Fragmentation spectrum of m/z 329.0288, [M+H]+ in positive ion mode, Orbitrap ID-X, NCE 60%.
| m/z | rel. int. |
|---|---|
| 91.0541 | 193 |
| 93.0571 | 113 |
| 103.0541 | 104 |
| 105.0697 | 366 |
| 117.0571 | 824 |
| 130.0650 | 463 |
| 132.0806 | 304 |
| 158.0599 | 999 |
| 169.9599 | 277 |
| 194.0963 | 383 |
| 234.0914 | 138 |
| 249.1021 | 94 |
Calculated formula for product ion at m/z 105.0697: C8H9+. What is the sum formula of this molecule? C16H13BrN2O. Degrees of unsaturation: 11. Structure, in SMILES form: c1cc(C)ccc1C1C=NN(c2ccc(Br)cc2)C1=O.
